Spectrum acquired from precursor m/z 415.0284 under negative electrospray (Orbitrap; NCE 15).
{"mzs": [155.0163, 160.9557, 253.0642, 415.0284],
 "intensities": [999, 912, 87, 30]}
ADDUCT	[M-H]-
CANDIDATE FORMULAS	C18H19Cl2FN2S2 (+1.4 ppm), C17H18Cl2N2O4S (-1.8 ppm), C16H15ClF2N4OS2 (+3.1 ppm), C12H20ClF3O6S2 (+3.6 ppm), C10H17ClN6O6S2 (+4.1 ppm); 152 CHNOPSFCl formulas within 5 ppm
FORMULA	C17H18Cl2N2O4S
RDBE	9
SMILES	Cc1ccc(S(=O)(=O)NNC(=O)CCCOc2ccc(Cl)cc2Cl)cc1
NAME	N'-[4-(2,4-dichlorophenoxy)butanoyl]-4-methylbenzenesulfonohydrazide
